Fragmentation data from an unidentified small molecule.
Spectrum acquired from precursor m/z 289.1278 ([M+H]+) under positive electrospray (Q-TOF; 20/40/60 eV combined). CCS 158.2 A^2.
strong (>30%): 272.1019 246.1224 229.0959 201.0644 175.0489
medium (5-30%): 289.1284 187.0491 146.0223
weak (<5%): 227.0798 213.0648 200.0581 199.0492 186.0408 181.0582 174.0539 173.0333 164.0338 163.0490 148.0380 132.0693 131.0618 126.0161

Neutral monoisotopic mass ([M+H]+): 289.1278 - 1.0073 = 288.1205 Da
Accurate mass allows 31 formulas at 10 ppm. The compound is C12H15F3N4O (+2.5 ppm, 6 rings plus double bonds).
Observed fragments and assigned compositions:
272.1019 C12H13F3N3O+, loss of ammonia (H3N)
246.1224 C11H15F3N3+, loss of isocyanic acid (CHNO)
229.0959 C11H12F3N2+, loss of CH4N2O
201.0644 C9H8F3N2+, loss of C3H8N2O
187.0491 C8H6F3N2+, loss of C4H10N2O
175.0489 C7H6F3N2+, loss of C5H10N2O
146.0223 C6H3F3N+, loss of C6H13N3O
Which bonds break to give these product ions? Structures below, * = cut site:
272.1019 *C(=O)N1CCCC(Nc2ccc(C(F)(F)F)cn2)C1
246.1224 *N1CCCC(Nc2ccc(C(F)(F)F)cn2)C1
229.0959 *CCCC(C*)Nc1ccc(C(F)(F)F)cn1
175.0489 *C(*)Nc1ccc(C(F)(F)F)cn1
Identity: 3-{[5-(trifluoromethyl)pyridin-2-yl]amino}piperidine-1-carboxamide, C12H15F3N4O, structure NC(=O)N1CCCC(Nc2ccc(C(F)(F)F)cn2)C1.
